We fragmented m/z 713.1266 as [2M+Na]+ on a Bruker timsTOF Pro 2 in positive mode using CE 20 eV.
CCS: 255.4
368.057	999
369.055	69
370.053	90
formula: C17H15NO5S
precursor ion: C34H30N2NaO10S2+
fragments: 368.057 C17H15NNaO5S+
